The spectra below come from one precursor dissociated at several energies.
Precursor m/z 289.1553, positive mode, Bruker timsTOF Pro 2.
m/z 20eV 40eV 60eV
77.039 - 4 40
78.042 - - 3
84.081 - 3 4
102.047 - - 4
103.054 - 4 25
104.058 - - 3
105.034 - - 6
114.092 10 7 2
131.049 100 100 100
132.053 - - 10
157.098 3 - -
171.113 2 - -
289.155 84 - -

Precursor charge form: [M+H]+. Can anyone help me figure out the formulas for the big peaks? 131.049 C9H7O+, 114.092 C6H12NO+, 103.054 C8H7+, 77.039 C6H5+. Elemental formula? C16H20N2O3. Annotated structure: CCN1CCOC(C(=O)NCc2cc3ccccc3o2)C1.
